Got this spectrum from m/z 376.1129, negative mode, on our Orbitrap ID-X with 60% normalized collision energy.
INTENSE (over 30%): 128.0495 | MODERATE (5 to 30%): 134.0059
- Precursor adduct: [M-H]-
- Formulas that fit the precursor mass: C10H24N3O10P (+0.7 ppm), C21H19N3O2S (+1.0 ppm), C18H17F6NO (-3.3 ppm); 58 CHNOPSFCl formulas within 5 ppm
- What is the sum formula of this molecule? C21H19N3O2S
- Structural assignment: CC(C)NC(=O)Cn1cc(C(=O)c2cc3cccnc3s2)c2ccccc21
